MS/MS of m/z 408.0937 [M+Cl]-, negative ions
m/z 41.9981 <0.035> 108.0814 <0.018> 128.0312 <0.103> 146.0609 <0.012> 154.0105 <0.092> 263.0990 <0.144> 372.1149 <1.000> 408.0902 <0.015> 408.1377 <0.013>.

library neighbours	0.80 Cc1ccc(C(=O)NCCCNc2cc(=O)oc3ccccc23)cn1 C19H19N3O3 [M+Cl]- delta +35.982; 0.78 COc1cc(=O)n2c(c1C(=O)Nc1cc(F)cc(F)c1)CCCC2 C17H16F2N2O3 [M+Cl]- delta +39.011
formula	C19H17F2N3O3
fragments	372.1149 C19H16F2N3O3-, 154.0105 C7H2F2NO-, 128.0312 C6H4F2N-, 41.9981 CNO-
diagnostic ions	41.9981 = cyanate
smiles	C#CCNC(=O)C(=O)c1c(C)c(C(=O)Nc2ccc(F)c(F)c2)n(C)c1C
name	GLP-26
instrument	Orbitrap ID-X
collision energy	NCE 15/20/60 merged
